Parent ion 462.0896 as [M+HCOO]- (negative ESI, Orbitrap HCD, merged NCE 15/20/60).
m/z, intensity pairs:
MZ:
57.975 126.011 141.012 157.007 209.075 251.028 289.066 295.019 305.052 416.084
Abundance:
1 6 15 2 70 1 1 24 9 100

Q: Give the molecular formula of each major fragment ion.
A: 416.084 C20H19ClN3O3S-, 209.075 C10H13N2OS-
Q: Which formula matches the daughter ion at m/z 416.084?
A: C20H19ClN3O3S-
Q: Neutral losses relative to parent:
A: CH2O2 (formic acid from the adduct) to 416.084
Q: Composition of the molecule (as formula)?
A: C20H20ClN3O3S
Q: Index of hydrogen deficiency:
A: 12
Q: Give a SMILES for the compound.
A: C1(=O)C(N(Cc2ccc(OC)cc2)C(=S)NC)CC(=O)N1c1ccc(Cl)cc1
